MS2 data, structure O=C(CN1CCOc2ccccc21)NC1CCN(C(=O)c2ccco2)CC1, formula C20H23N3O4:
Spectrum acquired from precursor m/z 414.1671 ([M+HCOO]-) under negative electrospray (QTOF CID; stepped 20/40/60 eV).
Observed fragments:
strong (>30%): 368.162 [C20H22N3O4-]
medium (5-30%): 118.030 [C7H4NO-] 148.077 [C9H10NO-] 120.045 [C7H6NO-] 174.056 [C10H8NO2-]
weak (<5%): 107.037 [C6H5NO-]
